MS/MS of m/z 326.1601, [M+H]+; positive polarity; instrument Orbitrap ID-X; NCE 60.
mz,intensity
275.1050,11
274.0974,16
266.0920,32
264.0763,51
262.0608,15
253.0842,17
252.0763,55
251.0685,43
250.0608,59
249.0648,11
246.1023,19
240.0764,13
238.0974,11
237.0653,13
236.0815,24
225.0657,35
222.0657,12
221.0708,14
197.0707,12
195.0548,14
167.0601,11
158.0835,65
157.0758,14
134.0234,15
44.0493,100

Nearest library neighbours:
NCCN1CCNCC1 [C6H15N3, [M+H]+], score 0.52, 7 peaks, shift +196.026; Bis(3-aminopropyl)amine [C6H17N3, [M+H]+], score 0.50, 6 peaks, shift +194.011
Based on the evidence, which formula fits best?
C17H19N5O2
Label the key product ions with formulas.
266.0920 C15H12N3O2+, 264.0763 C15H10N3O2+, 252.0763 C14H10N3O2+, 251.0685 C14H9N3O2+, 250.0608 C14H8N3O2+, 225.0657 C13H9N2O2+, 158.0835 C10H10N2+, 44.0493 C2H6N+
Which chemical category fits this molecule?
Isoquinoline quinones
Please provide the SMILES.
NCCNc1ccc(NCCN)c2c1C(=O)c1ccncc1C2=O
Compound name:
Pixantrone
